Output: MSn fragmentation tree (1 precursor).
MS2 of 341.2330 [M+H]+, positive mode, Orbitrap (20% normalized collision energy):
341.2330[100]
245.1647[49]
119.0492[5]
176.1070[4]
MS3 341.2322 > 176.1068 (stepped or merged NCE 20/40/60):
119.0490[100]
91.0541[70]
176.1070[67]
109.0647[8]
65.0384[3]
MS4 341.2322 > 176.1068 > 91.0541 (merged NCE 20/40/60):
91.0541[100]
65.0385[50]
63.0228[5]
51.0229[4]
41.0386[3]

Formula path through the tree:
C20H29N4O+ -(C9H15N3)-> C11H14NO+ -(C4H7NO)-> C7H7+
{"formula": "C20H28N4O", "smiles": "Cc1cc(C)n(CCN2CCCN(C(=O)c3ccccc3C)CC2)n1"}
